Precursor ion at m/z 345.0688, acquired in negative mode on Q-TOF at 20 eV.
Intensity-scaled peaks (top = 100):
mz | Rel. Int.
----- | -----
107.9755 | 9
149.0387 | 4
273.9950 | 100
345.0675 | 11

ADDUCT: [M-H]-
CANDIDATE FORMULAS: C14H19ClN2O4S (+1.9 ppm), C10H17F6O4P (-2.3 ppm), C10H23N2O5PS2 (-7.3 ppm), C13H16F2N4OS2 (+7.9 ppm); 117 CHNOPSFCl formulas within 10 ppm
FORMULA: C14H19ClN2O4S
FRAGMENTS: 273.9950 C10H9ClNO4S-; 149.0387 C4H9N2O2S-
SMILES: O=C(O)C(CNS(=O)(=O)N1CCCC1)Cc1ccccc1Cl
